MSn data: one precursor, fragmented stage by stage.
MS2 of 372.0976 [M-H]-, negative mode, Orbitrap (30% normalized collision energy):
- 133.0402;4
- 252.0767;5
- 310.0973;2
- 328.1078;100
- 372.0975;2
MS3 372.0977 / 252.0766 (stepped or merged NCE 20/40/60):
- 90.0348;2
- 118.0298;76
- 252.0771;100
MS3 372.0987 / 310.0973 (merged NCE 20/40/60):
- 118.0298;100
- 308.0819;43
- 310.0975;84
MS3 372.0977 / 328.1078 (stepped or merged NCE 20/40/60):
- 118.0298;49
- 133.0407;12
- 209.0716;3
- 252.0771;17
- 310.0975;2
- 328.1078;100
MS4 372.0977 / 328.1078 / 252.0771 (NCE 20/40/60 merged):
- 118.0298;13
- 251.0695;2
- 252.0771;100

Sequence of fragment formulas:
C21H14N3O4-, minus C7H4O2 gives C14H10N3O2-
C21H14N3O4-, minus CH2O3 gives C20H12N3O-
C21H14N3O4-, minus CO2 gives C20H14N3O2-, minus C6H4 gives C14H10N3O2-
FORMULA	C21H15N3O4
CLASS	Azoles / Triazoles
SMILES	O=C(O)c1ccc(-n2nc(-c3ccccc3O)nc2-c2ccccc2O)cc1
NAME	Deferasirox
